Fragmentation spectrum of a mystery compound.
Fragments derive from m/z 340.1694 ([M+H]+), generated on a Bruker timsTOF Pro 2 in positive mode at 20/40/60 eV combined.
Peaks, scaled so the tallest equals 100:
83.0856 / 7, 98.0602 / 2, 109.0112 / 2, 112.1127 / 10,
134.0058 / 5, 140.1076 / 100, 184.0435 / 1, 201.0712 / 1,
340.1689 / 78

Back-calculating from [M+H]+, 340.1694 - 1.0073 yields a neutral mass of 339.1621 Da.
Within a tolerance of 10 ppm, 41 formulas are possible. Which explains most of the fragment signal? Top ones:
C16H25N3O3S +1.4 ppm, 95%
C11H20F3N7O2 -2.8 ppm, 97%
C12H24F2N5O2P -4.3 ppm, 97%
C13H23F2N3O5 +4.6 ppm, 96%
C18H23F2NO3 -7.3 ppm, 96%
Fragment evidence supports C16H25N3O3S and C11H20F3N7O2 equally; accepted formula C16H25N3O3S at +1.4 ppm with RDBE 6.
Taking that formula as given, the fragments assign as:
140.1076 C8H14NO+, loss of C8H12N2O2S
134.0058 C7H4NS+, loss of C9H22N2O3
112.1127 C7H14N+, loss of C9H12N2O3S
83.0856 C6H11+, loss of C10H15N3O3S
Result: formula C16H25N3O3S, SMILES CC1CC(C(=O)N(C)Cc2ccccc2S(N)(=O)=O)CCN1C
